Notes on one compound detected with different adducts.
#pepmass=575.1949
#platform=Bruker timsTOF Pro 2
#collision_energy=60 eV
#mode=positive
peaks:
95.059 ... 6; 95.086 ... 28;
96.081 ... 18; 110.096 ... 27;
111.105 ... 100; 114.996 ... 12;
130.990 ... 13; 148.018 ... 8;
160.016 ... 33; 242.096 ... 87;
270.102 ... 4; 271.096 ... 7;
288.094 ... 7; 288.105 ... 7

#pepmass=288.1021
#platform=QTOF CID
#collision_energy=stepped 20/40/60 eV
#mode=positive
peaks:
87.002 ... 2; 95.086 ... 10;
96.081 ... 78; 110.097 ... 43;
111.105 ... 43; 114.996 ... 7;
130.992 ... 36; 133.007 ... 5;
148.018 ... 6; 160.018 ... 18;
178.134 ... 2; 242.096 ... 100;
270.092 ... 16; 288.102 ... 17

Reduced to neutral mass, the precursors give 287.0938 from 575.1949 as [2M+H]+, 287.0948 from 288.1021 as [M+H]+.
- Write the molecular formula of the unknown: C11H17N3O4S
- Which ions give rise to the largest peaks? from the [M+H]+ precursor, 242.096 C10H16N3O2S+; 130.992 C3H3N2O2S+; 111.105 C7H13N+; 110.097 C7H12N+; 96.081 C6H10N+
- Give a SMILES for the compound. CC(C)C1(C(=O)O)CCN(S(=O)(=O)c2c[nH]cn2)C1
- State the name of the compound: 1-(1H-imidazole-4-sulfonyl)-3-(propan-2-yl)pyrrolidine-3-carboxylic acid
